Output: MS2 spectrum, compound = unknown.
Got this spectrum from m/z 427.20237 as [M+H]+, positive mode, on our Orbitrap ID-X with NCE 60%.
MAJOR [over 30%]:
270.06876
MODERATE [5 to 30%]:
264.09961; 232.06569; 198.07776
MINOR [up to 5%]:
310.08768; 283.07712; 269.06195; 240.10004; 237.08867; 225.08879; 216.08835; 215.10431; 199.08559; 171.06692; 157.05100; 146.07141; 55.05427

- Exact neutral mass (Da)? 426.1950
- Formula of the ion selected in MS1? C20H27N8OS+
- Major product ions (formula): 310.08768 C14H12N7S+; 232.06569 C10H10N5S+; 215.10431 C10H11N6+; 198.07776 C10H8N5+
- Which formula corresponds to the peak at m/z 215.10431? C10H11N6+
- Which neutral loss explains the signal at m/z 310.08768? C6H15NO
- Which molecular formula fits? C20H26N8OS
- In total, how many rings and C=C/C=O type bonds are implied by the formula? 12
- Is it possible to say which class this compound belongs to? Imidazopyrazines
- Groups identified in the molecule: alcohol; tertiary amine; aniline nitrogen; imidazole; pyrazole
- Output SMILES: CCN(Cc1cc(Nc2nc(C)cn3c(-c4cn[nH]c4)cnc23)sn1)C(C)(C)CO
